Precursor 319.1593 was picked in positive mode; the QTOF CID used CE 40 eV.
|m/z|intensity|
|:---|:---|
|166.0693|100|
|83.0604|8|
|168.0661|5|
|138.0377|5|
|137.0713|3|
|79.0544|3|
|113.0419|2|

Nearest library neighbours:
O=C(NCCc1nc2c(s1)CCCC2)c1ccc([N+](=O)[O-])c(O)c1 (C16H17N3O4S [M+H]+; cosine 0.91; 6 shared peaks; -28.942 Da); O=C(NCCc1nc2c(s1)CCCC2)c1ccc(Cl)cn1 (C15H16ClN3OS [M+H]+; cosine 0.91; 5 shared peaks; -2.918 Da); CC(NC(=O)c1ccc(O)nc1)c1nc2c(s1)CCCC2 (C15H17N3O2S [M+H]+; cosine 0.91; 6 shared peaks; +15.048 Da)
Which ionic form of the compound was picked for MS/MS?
[M+H]+
Formula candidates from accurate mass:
C16H22N4OS (+1.9 ppm), C11H17F3N8 (-2.5 ppm), C8H21ClF2N8O (+8.0 ppm), C10H22ClF3N6 (-8.3 ppm), C13H26N4OS2 (-8.7 ppm); 33 CHNOPSFCl formulas within 10 ppm
Predicted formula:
C16H22N4OS
Fragment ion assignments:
166.0693 C9H12NS+, 138.0377 C7H8NS+, 137.0713 C7H9N2O+, 83.0604 C4H7N2+
Structural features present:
amide, pyrazole, thiazole
2D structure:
Cc1cnn(CCC(=O)NC(C)c2nc3c(s2)CCCC3)c1
